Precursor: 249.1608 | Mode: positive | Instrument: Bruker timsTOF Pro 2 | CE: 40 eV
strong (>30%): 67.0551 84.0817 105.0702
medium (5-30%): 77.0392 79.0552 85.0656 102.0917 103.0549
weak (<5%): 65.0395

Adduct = [M+H]+
Candidate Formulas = C11H21FN2O3 (-0.4 ppm), C7H20N8S (+1.5 ppm), C14H20N2O2 (+4.2 ppm), C9H21ClN6 (+7.7 ppm), C11H24N2O2S (-9.4 ppm); 7 CHNOPSFCl formulas within 10 ppm
Formula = C14H20N2O2
Fragments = 105.0702 C8H9+; 84.0817 C5H10N+; 67.0551 C5H7+
Groups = alcohol; urea; benzene ring
Smiles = O=C(NCCc1ccccc1)NC1(CO)CCC1
